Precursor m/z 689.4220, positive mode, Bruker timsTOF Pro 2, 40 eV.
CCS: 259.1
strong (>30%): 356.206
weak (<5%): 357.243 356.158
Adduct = [2M+Na]+
Formula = C17H27N5O2
Precursor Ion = C34H54N10NaO4+
Fragments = 356.206 C17H27N5NaO2+
